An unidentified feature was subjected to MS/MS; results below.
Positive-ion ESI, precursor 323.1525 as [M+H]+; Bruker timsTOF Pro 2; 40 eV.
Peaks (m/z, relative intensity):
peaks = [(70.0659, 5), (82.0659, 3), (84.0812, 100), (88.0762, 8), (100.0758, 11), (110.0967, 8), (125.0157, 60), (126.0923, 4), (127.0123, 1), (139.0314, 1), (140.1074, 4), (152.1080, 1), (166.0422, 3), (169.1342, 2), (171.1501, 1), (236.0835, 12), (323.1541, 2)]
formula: C17H23ClN2O2
smiles: O=C(Cc1ccc(Cl)cc1)N1CCC(N2CCC(O)C2)CC1
